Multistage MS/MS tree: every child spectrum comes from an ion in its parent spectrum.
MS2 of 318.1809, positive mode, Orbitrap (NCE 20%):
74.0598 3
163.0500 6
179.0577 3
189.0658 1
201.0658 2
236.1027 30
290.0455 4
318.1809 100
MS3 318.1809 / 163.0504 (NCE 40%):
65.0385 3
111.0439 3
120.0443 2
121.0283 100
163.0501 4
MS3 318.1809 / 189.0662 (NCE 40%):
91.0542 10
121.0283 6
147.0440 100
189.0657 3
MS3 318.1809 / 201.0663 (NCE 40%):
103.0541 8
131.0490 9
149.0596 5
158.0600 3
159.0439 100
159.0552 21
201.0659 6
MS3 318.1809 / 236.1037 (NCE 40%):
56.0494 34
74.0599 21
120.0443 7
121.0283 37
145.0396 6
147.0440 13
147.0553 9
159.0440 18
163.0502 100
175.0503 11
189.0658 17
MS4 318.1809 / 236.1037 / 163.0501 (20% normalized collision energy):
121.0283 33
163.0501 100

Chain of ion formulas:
C17H24N3O3+, minus C9H17NO gives C8H7N2O2+
C17H24N3O3+, minus C7H15NO gives C10H9N2O2+
C17H24N3O3+, minus C6H15NO gives C11H9N2O2+
C17H24N3O3+, minus C6H10 gives C11H14N3O3+, minus C3H7NO gives C8H7N2O2+
{"adduct": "[M+H]+", "formula": "C17H23N3O3", "name": "1-(cyclohexylamino)-3-[4-(1,3,4-oxadiazol-2-yl)phenoxy]propan-2-ol", "smiles": "OC(CNC1CCCCC1)COc1ccc(-c2nnco2)cc1"}
